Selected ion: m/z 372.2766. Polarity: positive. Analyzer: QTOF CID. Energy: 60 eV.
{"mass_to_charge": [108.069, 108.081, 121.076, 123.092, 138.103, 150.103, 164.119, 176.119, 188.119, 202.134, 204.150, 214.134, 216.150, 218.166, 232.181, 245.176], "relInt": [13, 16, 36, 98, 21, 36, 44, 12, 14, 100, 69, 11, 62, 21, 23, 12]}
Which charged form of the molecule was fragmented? [M+H]+
Determine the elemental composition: C21H33N5O
Best-matching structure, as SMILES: CCc1nc(C)cc(N2CC3CN(CC(=O)NC4CCCC4)CC3(C)C2)n1
